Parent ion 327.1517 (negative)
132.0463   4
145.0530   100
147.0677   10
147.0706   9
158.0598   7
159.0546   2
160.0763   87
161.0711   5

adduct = [M-H]-
neutral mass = 328.1587
candidate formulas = C19H21FN2O2 (+0.8 ppm), C10H24N4O8 (-1.3 ppm), C14H24N4O3S (+6.3 ppm), C17H20F4N2 (+8.3 ppm); 40 CHNOPSFCl formulas within 10 ppm
formula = C19H21FN2O2
fragments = 161.0711 C9H9N2O-; 160.0763 C10H10NO-; 158.0598 C10H8NO-; 147.0677 C9H9NO-; 145.0530 C9H7NO-
rdbe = 10
smiles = CC(=O)Nc1cccc(CNC(=O)C(C)(C)c2ccccc2F)c1
instrument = Bruker timsTOF Pro 2
collision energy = 60 eV
ccs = 178.4
